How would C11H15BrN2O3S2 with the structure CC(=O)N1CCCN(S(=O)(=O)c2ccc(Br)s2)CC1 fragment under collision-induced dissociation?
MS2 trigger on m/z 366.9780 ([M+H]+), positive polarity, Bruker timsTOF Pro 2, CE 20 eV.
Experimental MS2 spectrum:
ProductMz	rel. int.	label
163.0554	8	C5H11N2O2S+
163.0594	7
324.9692	74	C9H14BrN2O2S2+
325.9647	8
326.9659	100
366.9774	57	C11H16BrN2O3S2+
